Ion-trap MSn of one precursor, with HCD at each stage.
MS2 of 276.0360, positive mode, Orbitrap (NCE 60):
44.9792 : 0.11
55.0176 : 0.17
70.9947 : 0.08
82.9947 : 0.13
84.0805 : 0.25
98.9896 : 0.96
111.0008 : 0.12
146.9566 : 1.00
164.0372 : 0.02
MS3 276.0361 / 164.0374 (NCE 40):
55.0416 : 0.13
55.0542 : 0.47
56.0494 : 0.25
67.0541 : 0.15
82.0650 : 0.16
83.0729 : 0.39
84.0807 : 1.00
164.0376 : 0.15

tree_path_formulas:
C10H14NO4S2+, minus C5H4OS gives C5H10NO3S+
{"adduct": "[M+H]+", "formula": "C10H13NO4S2", "smiles": "O=C(O)C1CCCCN1S(=O)(=O)c1cccs1"}
